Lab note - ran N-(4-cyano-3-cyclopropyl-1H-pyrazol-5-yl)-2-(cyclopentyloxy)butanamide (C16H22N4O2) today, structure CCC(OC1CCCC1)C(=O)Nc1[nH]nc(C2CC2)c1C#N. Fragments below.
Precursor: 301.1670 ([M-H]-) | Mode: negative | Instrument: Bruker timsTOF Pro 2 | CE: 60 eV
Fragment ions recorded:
90.010 14 C4N3-; 92.051 2 C6H6N-; 104.038 5 C6H4N2-; 120.044 7 C7H6NO-; 146.060 13; 147.068 100 C7H7N4-; 157.051 2 C8H5N4-; 173.047 9 C8H5N4O-.
